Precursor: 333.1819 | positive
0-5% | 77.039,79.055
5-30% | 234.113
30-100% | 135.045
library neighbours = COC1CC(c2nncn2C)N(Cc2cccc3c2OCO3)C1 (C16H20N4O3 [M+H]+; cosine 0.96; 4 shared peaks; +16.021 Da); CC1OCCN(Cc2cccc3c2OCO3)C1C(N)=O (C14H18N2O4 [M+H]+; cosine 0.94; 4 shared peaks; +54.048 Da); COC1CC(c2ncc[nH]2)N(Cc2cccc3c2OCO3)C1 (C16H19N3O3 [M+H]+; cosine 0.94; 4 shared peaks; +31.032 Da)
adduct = [M+H]+
neutral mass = 332.1736
formula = C18H24N2O4
groups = amide; methoxy; tertiary amine; benzene ring; pyrrolidine
smiles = C1CCN(C(=O)C2CC(OC)CN2Cc2cccc3c2OCO3)C1
instrument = Bruker timsTOF Pro 2
collision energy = 40 eV
ccs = 173.8
